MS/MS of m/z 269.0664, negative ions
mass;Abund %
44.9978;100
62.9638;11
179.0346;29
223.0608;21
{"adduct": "[M+HCOO]-", "candidate_formulas": "C11H12O5 (-1.2 ppm), C7H8F4N4 (-1.4 ppm), C6H13ClN4O3 (+2.6 ppm), C12H13FOS (+4.8 ppm); 5 CHNOPSFCl formulas within 5 ppm", "formula": "C11H12O5", "neutral_losses": "CH2O2 (formic acid from the adduct) to 223.0608", "name": "4,8-dihydroxy-6-methoxy-3-methyl-3,4-dihydro-1h-isochromen-1-one", "smiles": "COc1cc(O)c2c(c1)C(O)C(C)OC2=O", "instrument": "Orbitrap ID-X", "collision_energy": "NCE 30"}
